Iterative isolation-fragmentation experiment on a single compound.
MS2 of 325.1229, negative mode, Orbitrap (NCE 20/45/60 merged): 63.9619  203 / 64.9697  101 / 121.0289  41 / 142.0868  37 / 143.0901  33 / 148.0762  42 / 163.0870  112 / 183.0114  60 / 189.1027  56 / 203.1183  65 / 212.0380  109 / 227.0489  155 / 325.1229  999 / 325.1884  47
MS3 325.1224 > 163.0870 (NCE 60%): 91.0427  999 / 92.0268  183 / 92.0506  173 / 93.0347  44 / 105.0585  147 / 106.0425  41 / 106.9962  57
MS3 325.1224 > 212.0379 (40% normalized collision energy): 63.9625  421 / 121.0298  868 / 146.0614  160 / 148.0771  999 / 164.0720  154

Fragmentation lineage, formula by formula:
C15H21N2O4S- -(C6H11NO)-> C9H10NO3S-
1. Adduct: [M-H]-
2. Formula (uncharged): C15H22N2O4S
3. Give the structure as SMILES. O=C(c1cccc(S(=O)(=O)NC2CCCOCC2)c1)N(C)C
4. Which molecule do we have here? N,N-dimethyl-3-[(oxepan-4-yl)sulfamoyl]benzamide
